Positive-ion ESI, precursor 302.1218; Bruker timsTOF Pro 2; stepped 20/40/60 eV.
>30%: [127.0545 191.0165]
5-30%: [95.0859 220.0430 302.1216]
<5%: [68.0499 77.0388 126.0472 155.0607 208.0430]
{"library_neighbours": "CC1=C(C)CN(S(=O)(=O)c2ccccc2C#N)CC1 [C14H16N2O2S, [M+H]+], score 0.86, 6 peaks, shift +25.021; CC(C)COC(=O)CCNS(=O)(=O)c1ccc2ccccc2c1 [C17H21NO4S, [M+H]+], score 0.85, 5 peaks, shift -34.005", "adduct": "[M+H-H2O]+", "neutral_mass": "319.1242", "candidate_formulas": "C12H24F3NOS2 (-0.2 ppm), C12H16F3N5O2 (-1.6 ppm), C17H21NO3S (+2.7 ppm), C14H20ClF2N3O (-3.8 ppm), C16H24Cl2FN (-5.9 ppm); 41 CHNOPSFCl formulas within 10 ppm", "formula": "C17H21NO3S", "fragments": "220.0430 C11H10NO2S+; 191.0165 C10H7O2S+; 127.0545 C10H7+; 95.0859 C7H11+", "smiles": "O=S(=O)(NCC1CCCC(O)C1)c1ccc2ccccc2c1"}
